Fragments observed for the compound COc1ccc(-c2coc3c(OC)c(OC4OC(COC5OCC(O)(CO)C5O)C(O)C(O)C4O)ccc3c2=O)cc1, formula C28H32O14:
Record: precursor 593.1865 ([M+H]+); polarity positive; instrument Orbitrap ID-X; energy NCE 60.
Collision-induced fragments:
**30-100%** 284.0684 [C16H12O5+] / 299.0921 [C17H15O5+]
**5-30%** 239.0705 [C15H11O3+]
**0-5%** 243.1018 / 256.0732 [C15H12O4+]
